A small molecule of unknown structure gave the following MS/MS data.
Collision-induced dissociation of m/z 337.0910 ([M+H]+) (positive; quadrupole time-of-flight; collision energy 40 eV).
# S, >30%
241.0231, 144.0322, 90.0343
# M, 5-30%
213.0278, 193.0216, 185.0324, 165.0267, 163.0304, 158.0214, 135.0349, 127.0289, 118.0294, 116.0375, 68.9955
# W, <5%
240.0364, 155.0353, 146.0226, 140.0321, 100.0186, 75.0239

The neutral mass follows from [M+H]+ as 337.0910 - 1.0073 = 336.0837 Da.
Formula: C15H11F3N4O2, +0.9 ppm, RDBE 11 (one of 101 candidates at 10 ppm).
Candidate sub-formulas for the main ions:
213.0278 C9H4F3N2O+, loss of C6H8N2O
185.0324 C8H4F3N2+, loss of C7H8N2O2
144.0322 C8H4N2O+, loss of C7H8F3N2O
127.0289 C8H3N2+, loss of C7H9F3N2O2
68.9955 CF3+, loss of C14H12N4O2
The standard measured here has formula C15H11F3N4O2 and structure n1oc(-c2ccc(-c3noc(C(F)(F)F)n3)cc2)nc1CC1CC1.
